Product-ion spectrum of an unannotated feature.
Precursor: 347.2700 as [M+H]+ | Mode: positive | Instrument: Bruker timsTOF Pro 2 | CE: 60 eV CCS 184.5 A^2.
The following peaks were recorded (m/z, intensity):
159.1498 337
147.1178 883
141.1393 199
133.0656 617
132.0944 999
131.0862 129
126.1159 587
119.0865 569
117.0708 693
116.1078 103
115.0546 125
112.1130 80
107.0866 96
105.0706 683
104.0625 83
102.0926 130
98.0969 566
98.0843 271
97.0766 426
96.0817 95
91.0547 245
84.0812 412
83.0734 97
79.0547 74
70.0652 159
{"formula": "C21H34N2O2", "smiles": "CC(O)CN1CCN(C(=O)CCc2ccc(C(C)(C)C)cc2)C(C)C1"}
